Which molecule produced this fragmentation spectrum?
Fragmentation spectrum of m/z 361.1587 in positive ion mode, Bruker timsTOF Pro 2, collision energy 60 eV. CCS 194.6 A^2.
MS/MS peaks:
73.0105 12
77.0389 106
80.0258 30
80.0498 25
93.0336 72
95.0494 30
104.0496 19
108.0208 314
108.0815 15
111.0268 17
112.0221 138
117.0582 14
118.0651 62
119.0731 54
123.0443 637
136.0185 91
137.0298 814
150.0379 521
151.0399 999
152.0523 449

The [M+H]+ assignment implies a neutral mass of 361.1587 - 1.0073 = 360.1514 Da.
The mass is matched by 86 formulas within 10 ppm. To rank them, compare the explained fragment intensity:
C19H24N2O3S +1.8 ppm, 90%
C16H25FN2O4S -1.3 ppm, 88%
C14H25ClN6OS +4.2 ppm, 88%
C11H20N8O6 +2.3 ppm, 76%
C9H22F2N8O3S +2.9 ppm, 68%
best_formula=C19H24N2O3S ppm_error=+1.8 rdbe=9
Breaking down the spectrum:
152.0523 C8H10NS+, loss of C11H15NO3
151.0399 C8H7O3+, loss of C11H18N2S
150.0379 C8H8NS+, loss of C11H17NO3
137.0298 C7H7NS+, loss of C12H18NO3
123.0443 C7H7O2+, loss of C12H18N2OS
112.0221 C5H6NS+, loss of C14H19NO3
77.0389 C6H5+, loss of C13H20N2O3S; phenyl
Our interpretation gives N-[cyclopropyl(4-methyl-1,3-thiazol-2-yl)methyl]-3-methoxy-4-(propan-2-yloxy)benzamide (C19H24N2O3S): COc1cc(C(=O)NC(c2nc(C)cs2)C2CC2)ccc1OC(C)C
